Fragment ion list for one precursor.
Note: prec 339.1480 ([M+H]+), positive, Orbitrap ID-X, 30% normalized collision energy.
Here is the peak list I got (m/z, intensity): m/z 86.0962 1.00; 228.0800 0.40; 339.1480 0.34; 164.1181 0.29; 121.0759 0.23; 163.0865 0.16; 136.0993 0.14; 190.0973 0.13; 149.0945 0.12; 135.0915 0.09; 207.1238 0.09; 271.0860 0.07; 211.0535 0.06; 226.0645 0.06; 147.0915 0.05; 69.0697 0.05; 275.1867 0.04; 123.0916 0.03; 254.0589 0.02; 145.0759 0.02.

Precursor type [M+H]+; M(neutral) = 339.1480 - 1.0073 = 338.1407 Da.
Taking C15H22N4O3S from the 23 candidates at 5 ppm (-1.6 ppm error, RDBE 7).
MS2 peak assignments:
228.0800 C9H14N3O2S+, loss of C6H9NO
190.0973 C10H12N3O+, loss of C5H11NO2S
164.1181 C9H14N3+, loss of C6H9NO3S
163.0865 C9H11N2O+, loss of C6H12N2O2S
149.0945 C8H11N3+, loss of C7H12NO3S
136.0993 C8H12N2+, loss of C7H11N2O3S
135.0915 C8H11N2+, loss of C7H12N2O3S
121.0759 C7H9N2+, loss of C8H14N2O3S
86.0962 C5H12N+, loss of C10H11N3O3S
Substructures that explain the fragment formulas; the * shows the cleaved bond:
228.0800 *Nc1cc2c(cc1C)N(C)S(=O)(=O)N2C
86.0962 *NC1CCCC1
We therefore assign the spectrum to Cc1cc2c(cc1NC(=O)NC1CCCC1)N(C)S(=O)(=O)N2C, a compound of formula C15H22N4O3S.
